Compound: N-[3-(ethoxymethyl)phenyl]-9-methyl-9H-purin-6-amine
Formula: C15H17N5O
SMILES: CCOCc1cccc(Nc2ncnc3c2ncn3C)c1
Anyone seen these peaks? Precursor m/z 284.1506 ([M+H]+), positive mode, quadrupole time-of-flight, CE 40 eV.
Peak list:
peak_mz = np.array([77.0392,79.0549,106.0656,133.0513,145.0768,158.0720,170.0717,173.0700,182.0610,196.0757,197.0831,211.0969,222.0803,223.0855,236.0936,237.1013,238.1091])
height = np.array([5,10,19,8,3,2,12,3,3,2,8,5,5,11,7,71,100])
Ion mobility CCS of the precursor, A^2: 170.4
